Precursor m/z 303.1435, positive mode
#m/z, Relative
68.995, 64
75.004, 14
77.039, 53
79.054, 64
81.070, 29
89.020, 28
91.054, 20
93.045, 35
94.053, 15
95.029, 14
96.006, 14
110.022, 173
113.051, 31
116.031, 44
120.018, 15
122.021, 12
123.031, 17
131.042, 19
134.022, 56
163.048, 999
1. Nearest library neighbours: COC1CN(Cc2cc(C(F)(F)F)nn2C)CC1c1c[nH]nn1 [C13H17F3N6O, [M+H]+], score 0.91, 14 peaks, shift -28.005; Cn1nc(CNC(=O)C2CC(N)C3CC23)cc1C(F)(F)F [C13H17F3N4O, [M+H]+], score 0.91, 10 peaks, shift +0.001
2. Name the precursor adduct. [M+H]+
3. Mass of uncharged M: 302.1354
4. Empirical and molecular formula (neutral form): C13H17F3N4O
5. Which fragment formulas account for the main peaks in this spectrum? 163.048 C6H6F3N2+, 79.054 C6H7+, 68.995 CF3+
6. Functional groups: amide, primary amine, pyrazole, trifluoromethyl
7. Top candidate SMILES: Cn1nc(C(F)(F)F)cc1CNC(=O)C1CC(N)C2CC12
8. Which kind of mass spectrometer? Bruker timsTOF Pro 2
9. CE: 60 eV
10. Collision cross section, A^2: 171.1
